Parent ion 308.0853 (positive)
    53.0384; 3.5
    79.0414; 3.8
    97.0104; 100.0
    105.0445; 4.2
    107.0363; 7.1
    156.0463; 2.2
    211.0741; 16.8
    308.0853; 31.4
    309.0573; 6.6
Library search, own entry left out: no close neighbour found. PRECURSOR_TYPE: [M+H]+. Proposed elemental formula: C17H13N3OS. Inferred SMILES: c1cncc(-c2nc3cc(NCc4cccs4)ccc3o2)c1. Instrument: Orbitrap ID-X. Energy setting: merged NCE 20/30/60.
